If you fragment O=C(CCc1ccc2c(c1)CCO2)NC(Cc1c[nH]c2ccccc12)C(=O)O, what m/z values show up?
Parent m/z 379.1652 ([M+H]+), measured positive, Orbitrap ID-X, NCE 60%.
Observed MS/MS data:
{"mz_values": [105.0698, 118.0650, 130.0651, 132.0807, 133.0648, 142.0651, 143.0729, 144.0808, 146.0600, 159.0917, 160.0757, 170.0602, 188.0707], "intensity_values": [2.2, 23.9, 11.2, 22.5, 100.0, 6.2, 2.7, 18.2, 86.5, 28.0, 7.4, 11.3, 22.9], "assignment": ["C8H9+", "C8H8N+", "C9H8N+", "C9H10N+", "C9H9O+", "C10H8N+", "C10H9N+", "C10H10N+", "C9H8NO+", "C10H11N2+", "C10H10NO+", "C11H8NO+", "C11H10NO2+"]}
